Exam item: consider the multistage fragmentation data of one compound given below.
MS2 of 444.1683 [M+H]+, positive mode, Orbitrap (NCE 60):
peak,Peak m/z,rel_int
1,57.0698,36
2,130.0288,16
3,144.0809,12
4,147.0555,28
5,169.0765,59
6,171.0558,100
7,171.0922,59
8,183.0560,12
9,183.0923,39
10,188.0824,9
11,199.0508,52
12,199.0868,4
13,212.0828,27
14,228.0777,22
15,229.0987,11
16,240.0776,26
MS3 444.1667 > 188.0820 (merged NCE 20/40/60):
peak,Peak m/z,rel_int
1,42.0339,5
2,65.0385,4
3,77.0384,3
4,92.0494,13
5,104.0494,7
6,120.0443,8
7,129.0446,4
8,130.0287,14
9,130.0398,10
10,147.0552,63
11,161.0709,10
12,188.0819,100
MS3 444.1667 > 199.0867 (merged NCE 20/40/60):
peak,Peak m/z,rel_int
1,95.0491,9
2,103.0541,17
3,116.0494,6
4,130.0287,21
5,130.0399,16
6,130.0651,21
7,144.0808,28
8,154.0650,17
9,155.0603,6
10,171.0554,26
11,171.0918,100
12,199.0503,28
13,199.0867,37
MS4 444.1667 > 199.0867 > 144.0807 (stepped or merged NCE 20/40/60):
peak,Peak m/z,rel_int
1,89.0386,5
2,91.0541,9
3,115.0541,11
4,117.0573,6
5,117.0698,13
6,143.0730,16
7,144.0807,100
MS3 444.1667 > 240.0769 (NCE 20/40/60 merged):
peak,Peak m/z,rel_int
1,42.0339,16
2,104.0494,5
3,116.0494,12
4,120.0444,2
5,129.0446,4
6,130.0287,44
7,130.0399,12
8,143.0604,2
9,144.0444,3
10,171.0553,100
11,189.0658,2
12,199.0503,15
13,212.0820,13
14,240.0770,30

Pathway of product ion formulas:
C24H22N5O4+ -(C14H12N2O3)-> C10H10N3O+
C24H22N5O4+ -(C12H11N3O3)-> C12H11N2O+ -(C2HNO)-> C10H10N+
C24H22N5O4+ -(C11H12N2O2)-> C13H10N3O2+
Neutral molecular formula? C24H21N5O4
Can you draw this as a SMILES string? C12(CC3C(=O)N(C)C(O1)c1nc4ccccc4c(=O)n13)c1ccccc1N1C(=O)C(C)NC12
Name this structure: Cottoquinazoline F
